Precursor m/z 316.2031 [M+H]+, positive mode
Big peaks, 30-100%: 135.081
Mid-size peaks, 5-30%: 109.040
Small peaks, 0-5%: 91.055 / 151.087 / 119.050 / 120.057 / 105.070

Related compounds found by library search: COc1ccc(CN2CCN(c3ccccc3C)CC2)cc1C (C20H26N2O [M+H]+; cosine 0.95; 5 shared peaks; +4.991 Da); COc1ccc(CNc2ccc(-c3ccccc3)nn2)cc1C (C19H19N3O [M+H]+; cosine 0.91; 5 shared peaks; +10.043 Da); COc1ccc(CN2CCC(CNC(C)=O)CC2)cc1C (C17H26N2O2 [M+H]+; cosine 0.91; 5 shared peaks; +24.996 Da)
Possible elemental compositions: C13H28F3N3S (+0.7 ppm), C11H25N9S (+1.5 ppm), C18H25N3O2 (+3.6 ppm), C13H26ClN7 (+6.4 ppm); 19 CHNOPSFCl formulas within 10 ppm
State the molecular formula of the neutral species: C18H25N3O2
Any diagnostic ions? 91.055 = benzyl/tropylium
Unsaturation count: 8
Which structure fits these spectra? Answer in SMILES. COc1ccc(CN(C)C(=O)c2cn(C(C)C)nc2C)cc1C
Instrument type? Bruker timsTOF Pro 2
CE: 40 eV
Collision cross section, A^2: 181.6
